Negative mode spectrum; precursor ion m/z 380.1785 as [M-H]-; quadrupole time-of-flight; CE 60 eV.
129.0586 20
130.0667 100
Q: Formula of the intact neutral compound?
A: C22H24FN3O2
Q: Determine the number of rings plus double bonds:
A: 12
Q: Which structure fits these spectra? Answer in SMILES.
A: Cc1ccc2cc(C(=O)NCC3CN(Cc4ccc(F)cc4)CCO3)[nH]c2c1
Q: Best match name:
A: N-({4-[(4-fluorophenyl)methyl]morpholin-2-yl}methyl)-6-methyl-1H-indole-2-carboxamide
